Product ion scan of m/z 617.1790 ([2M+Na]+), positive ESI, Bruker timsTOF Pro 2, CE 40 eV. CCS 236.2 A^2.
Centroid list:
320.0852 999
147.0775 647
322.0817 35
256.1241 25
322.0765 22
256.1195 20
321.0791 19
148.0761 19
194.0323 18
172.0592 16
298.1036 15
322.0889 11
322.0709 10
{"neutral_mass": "297.0947", "formula": "C13H16FN3O2S", "rdbe": "7", "groups": "sulfonamide; benzene ring; pyrazole; aryl fluoride", "smiles": "CCc1[nH]nc(NS(=O)(=O)Cc2ccc(F)cc2)c1C"}
